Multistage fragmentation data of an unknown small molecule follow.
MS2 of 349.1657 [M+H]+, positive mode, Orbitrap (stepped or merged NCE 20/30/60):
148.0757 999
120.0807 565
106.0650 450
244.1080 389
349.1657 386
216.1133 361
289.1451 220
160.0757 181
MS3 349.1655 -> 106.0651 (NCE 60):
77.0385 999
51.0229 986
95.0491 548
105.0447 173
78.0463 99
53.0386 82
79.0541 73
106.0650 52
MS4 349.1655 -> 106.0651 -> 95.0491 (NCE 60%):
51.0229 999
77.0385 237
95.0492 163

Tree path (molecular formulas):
C20H21N4O2+ -(C13H13N3O2)-> C7H8N+
formula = C20H20N4O2
class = Organoheterocyclic compounds > Pyrrolidines > Phenylpyrrolidines
smiles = CN(C)c1cccc(-c2nc(C3CC(=O)N(c4ccccc4)C3)no2)c1
